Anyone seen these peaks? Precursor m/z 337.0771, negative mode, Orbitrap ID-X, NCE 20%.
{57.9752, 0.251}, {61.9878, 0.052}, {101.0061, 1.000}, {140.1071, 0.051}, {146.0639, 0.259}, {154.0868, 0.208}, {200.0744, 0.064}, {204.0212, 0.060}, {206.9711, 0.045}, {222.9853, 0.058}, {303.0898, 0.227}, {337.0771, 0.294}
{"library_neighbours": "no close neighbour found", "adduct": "[M-H]-", "formula": "C16H19ClN2O2S", "fragments": "146.0639 C6H12NOS-, 57.9752 CNS-", "smiles": "CC(C)(C)NC(=O)CSCc1cc(-c2ccc(Cl)cc2)no1"}
